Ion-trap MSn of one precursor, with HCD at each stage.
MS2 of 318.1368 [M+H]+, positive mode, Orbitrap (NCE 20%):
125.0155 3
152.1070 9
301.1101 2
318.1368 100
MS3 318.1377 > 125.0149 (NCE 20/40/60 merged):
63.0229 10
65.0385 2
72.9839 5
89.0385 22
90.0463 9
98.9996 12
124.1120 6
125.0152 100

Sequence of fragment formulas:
C17H21ClN3O+ -(C10H15N3O)-> C7H6Cl+
MolecularFormula: C17H20ClN3O
Translate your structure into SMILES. Clc1ccc(Cc2noc(CC3CC4CCC(C3)N4)n2)cc1
